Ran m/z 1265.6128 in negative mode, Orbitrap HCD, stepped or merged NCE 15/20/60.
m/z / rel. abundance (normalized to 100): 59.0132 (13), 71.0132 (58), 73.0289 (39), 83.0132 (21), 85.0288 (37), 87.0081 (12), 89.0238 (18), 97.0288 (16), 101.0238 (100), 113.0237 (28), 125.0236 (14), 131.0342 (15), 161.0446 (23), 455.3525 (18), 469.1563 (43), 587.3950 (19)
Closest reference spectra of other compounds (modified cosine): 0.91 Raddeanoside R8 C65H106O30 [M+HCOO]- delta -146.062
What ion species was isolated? [M+HCOO]-
Formula: C59H96O26
Best-matching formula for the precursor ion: C60H97O28-
Assign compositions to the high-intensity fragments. 113.0237 C5H5O3-, 101.0238 C4H5O3-, 85.0288 C4H5O2-, 73.0289 C3H5O2-, 71.0132 C3H3O2-
Q: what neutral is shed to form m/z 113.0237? C55H92O25
Canonical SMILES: CC1OC(OC2C(CO)OC(OCC3OC(OC(=O)C45CCC(C)(C)CC4C4=CCC6C7(C)CCC(OC8OCC(O)C(O)C8OC8OC(CO)C(O)C(O)C8O)C(C)(C)C7CCC6(C)C4(C)CC5)C(O)C(O)C3O)C(O)C2O)C(O)C(O)C1O
Putative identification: Ciwujianoside A1
Which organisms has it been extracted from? Eleutherococcus senticosus, Anemone flaccida, Caulophyllum thalictroides
